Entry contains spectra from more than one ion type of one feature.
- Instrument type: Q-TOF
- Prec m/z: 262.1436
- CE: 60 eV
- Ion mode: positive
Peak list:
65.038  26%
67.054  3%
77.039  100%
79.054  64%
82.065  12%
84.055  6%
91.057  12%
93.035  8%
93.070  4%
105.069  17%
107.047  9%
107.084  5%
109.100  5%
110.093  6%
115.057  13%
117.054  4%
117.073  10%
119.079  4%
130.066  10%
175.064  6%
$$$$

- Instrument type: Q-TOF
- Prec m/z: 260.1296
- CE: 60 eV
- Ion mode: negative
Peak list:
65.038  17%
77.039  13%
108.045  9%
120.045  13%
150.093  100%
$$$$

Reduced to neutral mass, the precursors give 261.1363 from 262.1436 as [M+H]+; 261.1369 from 260.1296 as [M-H]-.
Q: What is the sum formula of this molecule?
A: C15H19NO3
Q: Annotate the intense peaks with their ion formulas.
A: from the [M-H]- precursor, 150.093 C9H12NO-, 120.045 C7H6NO-, 108.045 C6H6NO-, 77.039 C6H5-, 65.038 C5H5-
Q: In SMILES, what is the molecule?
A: O=C(NC1CC2(C(=O)O)CC12)C1C2C3CCC(C3)C12
